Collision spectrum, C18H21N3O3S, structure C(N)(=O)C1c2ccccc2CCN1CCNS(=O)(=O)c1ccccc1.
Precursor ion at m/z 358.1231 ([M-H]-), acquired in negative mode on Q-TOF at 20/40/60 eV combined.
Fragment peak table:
[77.039,3] (C6H5-); [92.051,4]; [141.002,57] (C6H5O2S-); [146.097,7] (C10H12N-); [156.013,15] (C6H6NO2S-); [182.028,6] (C8H8NO2S-); [315.118,100] (C17H19N2O2S-); [358.124,95] (C18H20N3O3S-)
